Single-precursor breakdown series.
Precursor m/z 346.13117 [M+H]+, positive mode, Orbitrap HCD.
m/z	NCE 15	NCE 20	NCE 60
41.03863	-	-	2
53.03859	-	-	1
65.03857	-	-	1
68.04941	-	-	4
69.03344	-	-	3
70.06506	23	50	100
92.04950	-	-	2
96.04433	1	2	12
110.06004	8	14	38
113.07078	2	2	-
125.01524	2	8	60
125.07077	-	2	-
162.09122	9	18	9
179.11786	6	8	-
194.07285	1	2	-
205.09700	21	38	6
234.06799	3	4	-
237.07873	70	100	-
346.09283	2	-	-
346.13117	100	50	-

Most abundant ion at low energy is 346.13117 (C18H21ClN3O2+); at high energy it is 70.06506 (C4H8N+).
Formula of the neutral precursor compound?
C18H20ClN3O2
Structure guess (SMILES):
Cc1ccc(OC2CCN(C(=O)NCc3ccc(Cl)cc3)C2)nc1
